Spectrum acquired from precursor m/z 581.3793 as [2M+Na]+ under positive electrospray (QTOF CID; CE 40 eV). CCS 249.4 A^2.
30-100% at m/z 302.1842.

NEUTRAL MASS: 279.1947
FORMULA: C15H25N3O2
FRAGMENTS: 302.1842 C15H25N3NaO2+
